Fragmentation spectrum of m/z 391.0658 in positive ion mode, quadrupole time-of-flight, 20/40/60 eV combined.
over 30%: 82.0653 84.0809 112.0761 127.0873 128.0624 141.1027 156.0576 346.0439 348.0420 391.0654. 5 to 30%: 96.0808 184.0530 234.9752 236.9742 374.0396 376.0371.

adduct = [M+H]+
formula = C18H19BrN2O3
smiles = NC(=O)C1CCN(C(=O)COc2ccc3cc(Br)ccc3c2)CC1
